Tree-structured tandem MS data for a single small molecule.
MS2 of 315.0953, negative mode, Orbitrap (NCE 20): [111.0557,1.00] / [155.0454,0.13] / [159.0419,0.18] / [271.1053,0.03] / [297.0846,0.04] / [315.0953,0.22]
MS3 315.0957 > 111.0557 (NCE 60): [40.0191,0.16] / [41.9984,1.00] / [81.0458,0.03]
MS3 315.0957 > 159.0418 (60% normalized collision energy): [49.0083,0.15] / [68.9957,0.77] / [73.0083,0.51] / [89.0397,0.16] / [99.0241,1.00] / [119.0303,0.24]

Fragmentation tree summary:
C14H14F3N2O3- -(C9H7F3O2)-> C5H7N2O-
C14H14F3N2O3- -(C6H8N2O3)-> C8H6F3-
Ion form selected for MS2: [M-H]-. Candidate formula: C14H15F3N2O3. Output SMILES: O=C(O)CC1C(=O)NCCN1Cc1cccc(C(F)(F)F)c1.
